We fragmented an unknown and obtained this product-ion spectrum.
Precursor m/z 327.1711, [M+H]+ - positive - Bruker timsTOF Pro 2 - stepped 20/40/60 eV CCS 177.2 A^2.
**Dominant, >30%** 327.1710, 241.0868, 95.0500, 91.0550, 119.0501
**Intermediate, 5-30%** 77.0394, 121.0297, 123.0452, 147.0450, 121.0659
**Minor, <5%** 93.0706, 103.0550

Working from [M+H]+: M = 327.1711 - 1.0073 = 326.1638 Da.
40 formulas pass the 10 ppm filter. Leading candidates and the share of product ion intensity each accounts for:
C19H22N2O3 +2.4 ppm, 100%
C14H23ClN6O +5.0 ppm, 100%
C13H23N6O2P +5.6 ppm, 100%
C12H19FN8O2 +7.1 ppm, 100%
Candidate C19H22N2O3 preferred (+2.4 ppm, RDBE 10); candidates such as C14H23ClN6O achieve the same coverage only with more heteroatom kinds.
Main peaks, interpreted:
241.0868 C15H13O3+, loss of C4H10N2
119.0501 C8H7O+, loss of C11H16N2O2
95.0500 C6H7O+, loss of C13H16N2O2
91.0550 C7H7+, loss of C12H16N2O3
77.0394 C6H5+, loss of C13H18N2O3; phenyl
Fragment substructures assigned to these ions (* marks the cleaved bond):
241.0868 *C(=O)c1ccccc1OCCOc1ccccc1
119.0501 *CCOc1ccccc1
95.0500 *Oc1ccccc1
77.0394 *c1ccccc1
Identified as (3S)-1-[2-(2-phenoxyethoxy)benzoyl]pyrrolidin-3-amine (C19H22N2O3); SMILES: NC1CCN(C(=O)c2ccccc2OCCOc2ccccc2)C1
